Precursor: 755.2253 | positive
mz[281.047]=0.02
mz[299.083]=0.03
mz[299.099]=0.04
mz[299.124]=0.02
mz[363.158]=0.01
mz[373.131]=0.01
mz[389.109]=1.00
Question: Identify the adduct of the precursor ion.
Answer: [2M+Na]+
Question: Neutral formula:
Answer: C18H17F3N2O3
Question: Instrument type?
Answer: Bruker timsTOF Pro 2
Question: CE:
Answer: 40 eV
Question: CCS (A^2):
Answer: 252.8
